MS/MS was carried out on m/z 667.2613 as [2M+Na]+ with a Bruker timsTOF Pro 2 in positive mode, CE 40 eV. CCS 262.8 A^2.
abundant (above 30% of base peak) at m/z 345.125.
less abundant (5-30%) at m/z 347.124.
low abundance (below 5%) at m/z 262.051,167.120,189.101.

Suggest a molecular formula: C16H22N2O3S
Best-matching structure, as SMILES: Cc1ccc(S(=O)(=O)CC(C)NC(=O)NC2CC=CC2)cc1
